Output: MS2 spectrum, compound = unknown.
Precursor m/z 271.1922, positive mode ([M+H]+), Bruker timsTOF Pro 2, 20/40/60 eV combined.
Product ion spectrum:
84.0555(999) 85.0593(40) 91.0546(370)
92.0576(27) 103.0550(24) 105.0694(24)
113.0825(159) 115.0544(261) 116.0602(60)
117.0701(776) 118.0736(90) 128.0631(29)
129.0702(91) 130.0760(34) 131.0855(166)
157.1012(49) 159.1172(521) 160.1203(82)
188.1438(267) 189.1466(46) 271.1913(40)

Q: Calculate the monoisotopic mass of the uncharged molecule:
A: 270.1844
Q: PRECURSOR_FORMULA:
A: C16H23N4+
Q: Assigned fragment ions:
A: 159.1172 C12H15+; 117.0701 C9H9+; 84.0555 C3H6N3+
Q: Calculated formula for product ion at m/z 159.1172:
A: C12H15+
Q: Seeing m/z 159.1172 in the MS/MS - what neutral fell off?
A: C4H8N4
Q: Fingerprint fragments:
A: 91.0546 = benzyl/tropylium
Q: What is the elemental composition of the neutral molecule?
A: C16H22N4
Q: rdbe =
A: 8
Q: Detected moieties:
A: secondary amine, benzene ring
Q: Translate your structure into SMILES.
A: Cn1cnnc1CNC1CC(c2ccccc2)C1(C)C
